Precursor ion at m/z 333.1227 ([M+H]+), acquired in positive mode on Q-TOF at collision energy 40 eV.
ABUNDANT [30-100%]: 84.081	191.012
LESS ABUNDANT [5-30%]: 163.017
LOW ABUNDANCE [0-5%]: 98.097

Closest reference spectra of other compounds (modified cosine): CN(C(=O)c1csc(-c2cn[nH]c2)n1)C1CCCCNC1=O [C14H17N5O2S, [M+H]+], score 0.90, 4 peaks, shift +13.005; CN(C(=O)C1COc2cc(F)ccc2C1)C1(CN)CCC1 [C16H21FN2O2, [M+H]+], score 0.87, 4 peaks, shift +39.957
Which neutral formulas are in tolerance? C12H26ClFN2OS2 (-1.5 ppm), C15H16F4N2O2 (+1.9 ppm), C12H17FN4O6 (+6.7 ppm), C18H21O4P (-7.0 ppm); 75 CHNOPSFCl formulas within 10 ppm
Which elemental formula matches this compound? C15H16F4N2O2
Structure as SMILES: CN(C(=O)c1ccc(F)c(C(F)(F)F)c1)C1CCCCNC1=O
